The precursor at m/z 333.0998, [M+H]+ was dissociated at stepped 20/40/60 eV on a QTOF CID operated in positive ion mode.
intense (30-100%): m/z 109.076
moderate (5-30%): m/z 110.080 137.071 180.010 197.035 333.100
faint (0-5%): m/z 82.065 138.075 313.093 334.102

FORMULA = C13H15F3N4OS
SMILES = Cc1csc(C(NC(=O)Cc2cnn(C)c2C)C(F)(F)F)n1
